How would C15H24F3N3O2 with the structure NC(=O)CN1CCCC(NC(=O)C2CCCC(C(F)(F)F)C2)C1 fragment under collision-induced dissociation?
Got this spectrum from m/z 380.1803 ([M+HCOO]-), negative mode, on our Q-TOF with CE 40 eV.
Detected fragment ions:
strong (>30%): 274.156 [C15H20N3O2-] 294.162 [C15H21FN3O2-] 334.176 [C15H23F3N3O2-]
medium (5-30%): 134.062 [C8H8NO-] 139.088 [C7H11N2O-] 154.068 [C8H9FNO-] 194.080 [C8H11F3NO-] 314.169 [C15H22F2N3O2-]
weak (<5%): 106.066 [C7H8N-] 156.115 [C7H14N3O-] 229.135 [C14H17N2O-] 246.161 [C14H20N3O-] 256.145 269.147 [C14H19F2N2O-] 276.155 316.168
Collision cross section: 184.8
